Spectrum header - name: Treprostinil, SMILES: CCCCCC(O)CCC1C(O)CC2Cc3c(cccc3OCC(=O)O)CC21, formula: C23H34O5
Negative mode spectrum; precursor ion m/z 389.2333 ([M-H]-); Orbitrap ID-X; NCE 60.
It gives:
strong [> 30 %] | 331.2269 [C21H31O3-] 313.2165 [C21H29O2-] 213.1276 [C15H17O-] 231.1381 [C15H19O2-] 143.0495 [C10H7O-]
medium [5–30 %] | 311.2006 [C21H27O2-] 120.0575 [C8H8O-] 287.2007 [C19H27O2-] 121.0653 [C8H9O-] 329.2110 [C21H29O3-] 113.0966 [C7H13O-] 99.0810 [C6H11O-] 185.0963 [C13H13O-] 109.0653 [C7H9O-]
